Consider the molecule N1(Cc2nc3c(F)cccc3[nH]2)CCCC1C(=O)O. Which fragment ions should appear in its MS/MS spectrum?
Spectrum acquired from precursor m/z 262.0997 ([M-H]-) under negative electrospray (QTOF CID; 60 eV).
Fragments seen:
Intense (30-100%): 148.044 [C8H5FN2-]. Moderate (5-30%): 114.056 [C5H8NO2-],135.037 [C7H4FN2-]. Faint (0-5%): 115.029 [C7H3N2-],129.045 [C8H5N2-],160.032 [C8H3FN3-].
Collision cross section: 157.7
